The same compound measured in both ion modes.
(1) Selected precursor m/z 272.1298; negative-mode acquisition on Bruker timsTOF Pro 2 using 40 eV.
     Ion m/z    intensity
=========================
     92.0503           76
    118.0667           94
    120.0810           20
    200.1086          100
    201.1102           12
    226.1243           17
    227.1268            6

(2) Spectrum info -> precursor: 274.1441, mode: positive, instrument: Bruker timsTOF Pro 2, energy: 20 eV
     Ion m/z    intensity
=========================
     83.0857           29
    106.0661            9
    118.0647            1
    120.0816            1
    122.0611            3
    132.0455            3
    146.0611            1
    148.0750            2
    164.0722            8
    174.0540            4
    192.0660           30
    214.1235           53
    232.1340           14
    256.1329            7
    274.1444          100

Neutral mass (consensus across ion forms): 273.1371 from 272.1298 as [M-H]-, 273.1368 from 274.1441 as [M+H]+
- Chemical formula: C16H19NO3
- Major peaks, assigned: from the [M-H]- precursor, 226.1243 C15H16NO-; 200.1086 C13H14NO-; 120.0810 C8H10N-; 118.0667 C8H8N-; 92.0503 C6H6N-
- Tentative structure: O=C(O)CCc1ccc(NC(=O)CC2C=CCC2)cc1
